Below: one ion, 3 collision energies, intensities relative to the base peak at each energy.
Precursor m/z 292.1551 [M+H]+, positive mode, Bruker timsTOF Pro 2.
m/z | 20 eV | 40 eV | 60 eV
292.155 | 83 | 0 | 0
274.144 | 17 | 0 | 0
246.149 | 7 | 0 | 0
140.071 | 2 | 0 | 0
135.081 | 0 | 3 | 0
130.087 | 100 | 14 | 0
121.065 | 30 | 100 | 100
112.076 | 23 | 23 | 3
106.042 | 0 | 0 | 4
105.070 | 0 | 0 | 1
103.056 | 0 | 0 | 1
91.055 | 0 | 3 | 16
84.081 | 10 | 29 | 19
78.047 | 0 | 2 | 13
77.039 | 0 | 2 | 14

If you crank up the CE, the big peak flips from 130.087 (C6H12NO2+) to 121.065 (C8H9O+).
Formula: C16H21NO4
Smiles: c1cc(CCC(=O)N2CCCC(C(=O)O)C2)ccc1OC
Name: 1-[3-(4-methoxyphenyl)propanoyl]piperidine-3-carboxylic acid
